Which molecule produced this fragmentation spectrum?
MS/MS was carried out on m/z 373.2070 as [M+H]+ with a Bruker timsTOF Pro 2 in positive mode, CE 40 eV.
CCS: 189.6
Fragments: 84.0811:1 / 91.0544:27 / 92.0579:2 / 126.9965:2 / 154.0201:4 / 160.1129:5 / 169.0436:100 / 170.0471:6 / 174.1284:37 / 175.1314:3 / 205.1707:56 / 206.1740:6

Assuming [M+H]+, subtracting the adduct gives 373.2070 - 1.0073 = 372.1997 Da for the neutral.
Accurate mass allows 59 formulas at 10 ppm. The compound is C20H28N4OS (+3.6 ppm, 9 rings plus double bonds).
Interpretation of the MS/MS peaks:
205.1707 C13H21N2+, loss of C7H8N2OS
174.1284 C12H16N+, loss of C8H13N3OS
169.0436 C7H9N2OS+, loss of C13H20N2
160.1129 C11H14N+, loss of C9H15N3OS
91.0544 C7H7+, loss of C13H22N4OS; benzyl/tropylium
Give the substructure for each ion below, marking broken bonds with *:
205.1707 *N(C)CC1CCN(Cc2ccccc2)C1
174.1284 *CC1CCN(Cc2ccccc2)C1
169.0436 *C(=O)Nc1ncc(C(C)C)s1
160.1129 *C1CCN(Cc2ccccc2)C1
Best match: CC(C)c1cnc(NC(=O)N(C)CC2CCN(Cc3ccccc3)C2)s1 [C20H28N4OS]
